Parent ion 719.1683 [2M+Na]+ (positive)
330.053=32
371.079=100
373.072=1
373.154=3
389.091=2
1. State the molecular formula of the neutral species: C15H16N4O4S
2. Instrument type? Bruker timsTOF Pro 2
3. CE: 40 eV
4. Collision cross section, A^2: 252.1
